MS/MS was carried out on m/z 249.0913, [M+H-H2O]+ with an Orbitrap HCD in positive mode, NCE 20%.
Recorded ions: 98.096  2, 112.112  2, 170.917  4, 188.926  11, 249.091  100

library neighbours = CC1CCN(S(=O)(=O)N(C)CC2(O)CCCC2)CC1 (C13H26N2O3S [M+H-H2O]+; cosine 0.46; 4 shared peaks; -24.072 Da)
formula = C17H14O3
smiles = O=C(C=Cc1ccccc1O)C=Cc1ccccc1O
name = 2-HBA
